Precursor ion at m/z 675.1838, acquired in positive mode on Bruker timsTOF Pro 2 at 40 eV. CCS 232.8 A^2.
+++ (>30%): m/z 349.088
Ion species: [2M+Na]+
Best-fit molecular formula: C17H12F2N4O
Molecular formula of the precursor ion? C34H24F4N8NaO2+
